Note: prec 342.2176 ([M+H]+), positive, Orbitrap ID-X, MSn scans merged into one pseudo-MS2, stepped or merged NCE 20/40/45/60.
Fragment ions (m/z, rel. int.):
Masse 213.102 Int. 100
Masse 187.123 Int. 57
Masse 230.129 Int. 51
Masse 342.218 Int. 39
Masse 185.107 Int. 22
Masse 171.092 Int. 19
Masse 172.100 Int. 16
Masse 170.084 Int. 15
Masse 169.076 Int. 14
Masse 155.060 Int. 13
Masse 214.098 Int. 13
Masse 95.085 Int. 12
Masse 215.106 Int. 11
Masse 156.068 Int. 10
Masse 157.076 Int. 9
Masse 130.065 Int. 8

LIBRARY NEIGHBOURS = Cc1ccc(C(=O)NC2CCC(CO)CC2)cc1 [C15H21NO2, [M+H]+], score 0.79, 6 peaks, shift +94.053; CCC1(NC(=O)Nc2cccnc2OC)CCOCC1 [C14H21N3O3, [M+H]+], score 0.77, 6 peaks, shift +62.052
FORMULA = C20H27N3O2
FRAGMENTS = 230.129 C13H16N3O+, 213.102 C13H13N2O+, 187.123 C12H15N2+, 185.107 C12H13N2+, 171.092 C11H11N2+
SMILES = CCc1nc2ccc(C(=O)NC3CCC(CO)CC3)cc2nc1CC
NAME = 2,3-diethyl-N-[(1s,4s)-4-(hydroxymethyl)cyclohexyl]quinoxaline-6-carboxamide
